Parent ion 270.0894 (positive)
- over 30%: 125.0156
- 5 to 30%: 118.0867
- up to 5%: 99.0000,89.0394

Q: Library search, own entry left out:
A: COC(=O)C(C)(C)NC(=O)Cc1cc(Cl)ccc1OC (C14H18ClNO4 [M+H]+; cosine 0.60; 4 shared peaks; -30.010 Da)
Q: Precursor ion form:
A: [M+H]+
Q: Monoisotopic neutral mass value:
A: 269.0819
Q: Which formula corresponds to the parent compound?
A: C13H16ClNO3
Q: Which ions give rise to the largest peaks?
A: 125.0156 C7H6Cl+, 118.0867 C5H12NO2+, 89.0394 C7H5+
Q: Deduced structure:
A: C(=O)(OC)C(C)(C)NC(=O)Cc1ccc(Cl)cc1
Q: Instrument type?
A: Bruker timsTOF Pro 2
Q: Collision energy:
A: 40 eV
Q: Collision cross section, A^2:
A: 158.3
